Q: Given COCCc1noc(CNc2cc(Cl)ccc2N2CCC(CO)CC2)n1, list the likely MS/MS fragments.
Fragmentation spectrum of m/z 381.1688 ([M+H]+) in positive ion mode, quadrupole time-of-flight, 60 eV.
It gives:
# m/z|相対強度|帰属
141.0235|19|C6H6ClN2+
152.0154|21|
153.0225|100|C7H6ClN2+
155.0375|21|C7H8ClN2+
156.0453|24|
165.0227|33|C8H6ClN2+
166.0297|28|
167.0377|76|C8H8ClN2+
169.0533|14|C8H10ClN2+
179.0383|38|C9H8ClN2+
180.0443|21|
181.0530|12|C9H10ClN2+
191.0396|18|C10H8ClN2+
193.0533|29|C10H10ClN2+
194.0616|13|
205.0541|20|C11H10ClN2+
207.0689|48|C11H12ClN2+
217.0530|14|
219.0692|18|C12H12ClN2+
237.0797|55|C12H14ClN2O+
